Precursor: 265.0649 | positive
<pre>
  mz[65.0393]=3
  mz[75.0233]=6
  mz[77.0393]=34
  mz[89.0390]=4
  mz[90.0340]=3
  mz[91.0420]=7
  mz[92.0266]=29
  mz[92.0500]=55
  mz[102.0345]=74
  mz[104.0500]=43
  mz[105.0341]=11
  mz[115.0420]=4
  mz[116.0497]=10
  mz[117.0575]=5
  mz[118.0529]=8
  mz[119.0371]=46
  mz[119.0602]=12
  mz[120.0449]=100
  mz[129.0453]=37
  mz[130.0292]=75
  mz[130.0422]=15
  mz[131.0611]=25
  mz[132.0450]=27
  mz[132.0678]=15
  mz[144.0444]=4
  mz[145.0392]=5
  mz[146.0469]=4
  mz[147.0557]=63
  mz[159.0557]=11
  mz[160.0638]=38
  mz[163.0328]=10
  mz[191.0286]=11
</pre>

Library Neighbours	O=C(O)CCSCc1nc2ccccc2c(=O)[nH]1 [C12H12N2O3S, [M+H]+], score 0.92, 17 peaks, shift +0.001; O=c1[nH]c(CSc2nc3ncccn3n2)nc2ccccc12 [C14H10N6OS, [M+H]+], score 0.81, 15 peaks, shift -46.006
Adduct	[M+H]+
Candidate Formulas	C12H12N2O3S (+2.9 ppm), C10H14F2N2S2 (+3.7 ppm), C10H9FN6S (-6.5 ppm), C11H15Cl2FN2 (-7.6 ppm); 41 CHNOPSFCl formulas within 10 ppm
Formula	C12H12N2O3S
Diagnostic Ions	77.0393 = phenyl
Smiles	CC(SCc1nc2ccccc2c(=O)[nH]1)C(=O)O
Instrument	Bruker timsTOF Pro 2
Collision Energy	60 eV
Ccs	155.3
